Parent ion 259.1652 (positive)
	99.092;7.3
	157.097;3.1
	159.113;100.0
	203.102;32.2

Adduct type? [M+H]+
Write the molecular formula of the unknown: C12H22N2O4
Which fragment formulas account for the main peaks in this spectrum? 203.102 C8H15N2O4+, 159.113 C7H15N2O2+, 99.092 C5H11N2+
Which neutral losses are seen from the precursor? C4H8 (butene) to 203.102, C5H8O2 (a Boc group, as isobutene + CO2) to 159.113
Annotation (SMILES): N1CC(C)N(C(=O)OC(C)(C)C)CC1C(=O)OC
Which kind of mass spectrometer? Orbitrap ID-X
Collision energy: NCE 15
